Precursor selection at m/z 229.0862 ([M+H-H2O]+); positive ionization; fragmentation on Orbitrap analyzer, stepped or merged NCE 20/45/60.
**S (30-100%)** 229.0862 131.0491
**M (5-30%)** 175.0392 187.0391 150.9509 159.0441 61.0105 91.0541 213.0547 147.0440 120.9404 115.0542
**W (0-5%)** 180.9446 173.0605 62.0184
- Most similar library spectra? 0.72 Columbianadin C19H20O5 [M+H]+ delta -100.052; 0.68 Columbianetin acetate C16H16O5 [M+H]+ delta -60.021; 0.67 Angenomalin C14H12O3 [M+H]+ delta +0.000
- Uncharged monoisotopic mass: 246.0892
- Which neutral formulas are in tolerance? C6H16ClFN4O3 (0.0 ppm), C14H14O4 (+1.1 ppm), C15H10N4 (-4.3 ppm), C9H15ClN4O2 (+4.6 ppm); 9 CHNOPSFCl formulas within 5 ppm
- Chemical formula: C14H14O4
- Double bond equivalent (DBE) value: 8
- Tentative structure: CC1(C)Oc2cc3oc(=O)ccc3cc2CC1O
- Structure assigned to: Decursinol
